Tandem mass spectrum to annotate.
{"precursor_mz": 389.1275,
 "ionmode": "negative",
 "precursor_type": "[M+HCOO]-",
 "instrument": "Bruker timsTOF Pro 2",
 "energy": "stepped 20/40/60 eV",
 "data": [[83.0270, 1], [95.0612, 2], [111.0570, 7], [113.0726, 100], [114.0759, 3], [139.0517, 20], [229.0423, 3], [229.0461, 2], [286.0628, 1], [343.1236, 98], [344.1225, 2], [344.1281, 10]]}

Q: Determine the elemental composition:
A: C17H20N4O2S
Q: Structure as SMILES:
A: Cc1nc(-c2ccccc2)sc1CNC(=O)NCC(=O)NC1CC1
